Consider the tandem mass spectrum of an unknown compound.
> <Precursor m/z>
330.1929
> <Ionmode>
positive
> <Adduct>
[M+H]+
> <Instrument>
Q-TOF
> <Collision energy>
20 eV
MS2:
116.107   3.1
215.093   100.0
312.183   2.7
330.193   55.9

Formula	C17H23N5O2
Name	1-[6-(3,5-dimethyl-1H-pyrazol-1-yl)pyridin-3-yl]-3-[(2-hydroxycyclopentyl)methyl]urea
Smiles	Cc1cc(C)n(-c2ccc(NC(=O)NCC3CCCC3O)cn2)n1
